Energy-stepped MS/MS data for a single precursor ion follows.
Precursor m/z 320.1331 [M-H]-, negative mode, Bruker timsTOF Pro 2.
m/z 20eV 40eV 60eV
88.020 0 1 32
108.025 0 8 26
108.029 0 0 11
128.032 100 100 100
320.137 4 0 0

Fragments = 128.032 C6H4F2N-; 108.025 C6H3FN-; 88.020 C6H2N-
Formula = C15H17F2N5O
Smiles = CCc1nc2n(n1)CCCC2NC(=O)Nc1cccc(F)c1F
